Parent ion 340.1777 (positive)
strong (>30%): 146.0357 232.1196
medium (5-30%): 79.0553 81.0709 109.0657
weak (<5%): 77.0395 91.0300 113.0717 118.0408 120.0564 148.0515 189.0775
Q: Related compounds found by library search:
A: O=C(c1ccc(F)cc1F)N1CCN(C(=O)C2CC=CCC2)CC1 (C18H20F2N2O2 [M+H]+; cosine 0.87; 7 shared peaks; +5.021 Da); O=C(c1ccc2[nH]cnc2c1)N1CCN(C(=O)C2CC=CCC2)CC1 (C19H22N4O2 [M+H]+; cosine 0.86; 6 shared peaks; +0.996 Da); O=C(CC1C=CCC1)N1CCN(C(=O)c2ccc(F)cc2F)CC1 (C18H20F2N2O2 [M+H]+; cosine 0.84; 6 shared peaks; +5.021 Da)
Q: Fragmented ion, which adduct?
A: [M+H]+
Q: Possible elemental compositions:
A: C18H21N5O2 (+2.6 ppm), C13H21F4N5O (+6.5 ppm), C15H25N5O2S (-7.3 ppm), C16H31Cl2NO2 (-8.1 ppm); 33 CHNOPSFCl formulas within 10 ppm
Q: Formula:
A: C18H21N5O2
Q: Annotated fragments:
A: 232.1196 C11H14N5O+; 146.0357 C7H4N3O+; 109.0657 C7H9O+; 81.0709 C6H9+; 79.0553 C6H7+
Q: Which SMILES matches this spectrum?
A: c1ccnn2c(C(=O)N3CCN(C(=O)C4CC45CCC5)CC3)cnc12
Q: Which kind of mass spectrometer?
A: Bruker timsTOF Pro 2
Q: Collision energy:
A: 40 eV
Q: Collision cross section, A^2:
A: 184.6
